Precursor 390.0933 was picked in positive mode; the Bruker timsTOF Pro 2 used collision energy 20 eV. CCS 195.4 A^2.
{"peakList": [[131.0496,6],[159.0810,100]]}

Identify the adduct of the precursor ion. [M+H]+
Formula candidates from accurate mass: C20H20ClNO3S (+2.0 ppm), C18H16FN3O4S (+3.8 ppm), C29H11NO (+5.0 ppm), C15H18ClF2N5OS (-7.3 ppm); 163 CHNOPSFCl formulas within 10 ppm
Empirical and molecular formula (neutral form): C20H20ClNO3S
Functional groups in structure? amide, sulfone, benzene ring, aryl chloride
SMILES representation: CN(C(=O)c1ccc(C2CCC2)cc1)C1CS(=O)(=O)c2ccc(Cl)cc21
